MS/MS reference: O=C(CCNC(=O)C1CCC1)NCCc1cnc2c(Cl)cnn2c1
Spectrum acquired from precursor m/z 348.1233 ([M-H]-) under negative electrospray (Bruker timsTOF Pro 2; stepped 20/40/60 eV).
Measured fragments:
70.0303[2.3] [C3H4NO-] 98.0615[34.5] [C5H8NO-] 130.0403[5.6] [C7H4N3-] 139.0063[7.4] 151.0878[7.9] [C8H11N2O-] 166.0176[20.1] [C7H5ClN3-] 169.0977[100.0] [C8H13N2O2-] 249.0546[3.2] [C11H10ClN4O-] 348.1244[3.3] [C16H19ClN5O2-]
CCS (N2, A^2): 186.3
